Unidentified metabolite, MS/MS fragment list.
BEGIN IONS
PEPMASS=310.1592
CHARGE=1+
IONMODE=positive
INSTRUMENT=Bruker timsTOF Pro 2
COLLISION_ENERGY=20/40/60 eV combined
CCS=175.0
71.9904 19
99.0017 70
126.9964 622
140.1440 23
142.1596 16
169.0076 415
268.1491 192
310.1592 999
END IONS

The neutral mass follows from [M+H]+ as 310.1592 - 1.0073 = 309.1519 Da.
Formula: C15H23N3O2S, +2.7 ppm, RDBE 6 (one of 26 candidates at 10 ppm).
With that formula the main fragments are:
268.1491 C13H22N3OS+, loss of ketene (C2H2O)
169.0076 C6H5N2O2S+, loss of C9H19N
126.9964 C4H3N2OS+, loss of C11H21NO
99.0017 C3H3N2S+, loss of C12H21NO2
Explained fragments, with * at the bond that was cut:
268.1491 *Nc1nc(C(=O)N2CCCC(CCC)CC2)cs1
169.0076 *C(=O)c1csc(NC(C)=O)n1
99.0017 *Nc1nc(*)cs1
This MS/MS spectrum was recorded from CCCC1CCCN(C(=O)c2csc(NC(C)=O)n2)CC1, which has the formula C15H23N3O2S.
